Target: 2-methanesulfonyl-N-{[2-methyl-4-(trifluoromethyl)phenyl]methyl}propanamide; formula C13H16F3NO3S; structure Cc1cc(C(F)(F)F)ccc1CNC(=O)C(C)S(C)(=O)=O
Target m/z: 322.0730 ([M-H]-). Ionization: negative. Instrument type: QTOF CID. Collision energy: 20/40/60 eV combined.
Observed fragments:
63.9625 ... 39
78.9863 ... 359
91.9937 ... 163
107.0173 ... 999
159.0426 ... 31
186.0536 ... 97
214.0483 ... 269
322.0731 ... 209
